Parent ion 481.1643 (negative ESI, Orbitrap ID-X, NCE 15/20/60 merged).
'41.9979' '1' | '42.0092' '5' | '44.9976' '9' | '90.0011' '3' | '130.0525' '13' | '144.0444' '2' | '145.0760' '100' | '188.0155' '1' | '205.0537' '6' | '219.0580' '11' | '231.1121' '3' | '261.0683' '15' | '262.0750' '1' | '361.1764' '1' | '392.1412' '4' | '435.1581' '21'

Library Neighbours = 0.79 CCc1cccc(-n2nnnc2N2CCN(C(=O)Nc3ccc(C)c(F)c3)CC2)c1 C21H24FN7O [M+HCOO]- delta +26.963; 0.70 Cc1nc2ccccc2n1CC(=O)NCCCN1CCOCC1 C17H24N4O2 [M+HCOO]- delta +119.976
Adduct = [M+HCOO]-
Neutral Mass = 436.1681
Formula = C22H24N6O2S
Fragments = 435.1581 C22H23N6O2S-; 145.0760 C9H9N2-; 90.0011 C2H4NOS-
Smiles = CCc1ccccc1-n1nnnc1SCC(=O)NCCc1c[nH]c2cc(OC)ccc12
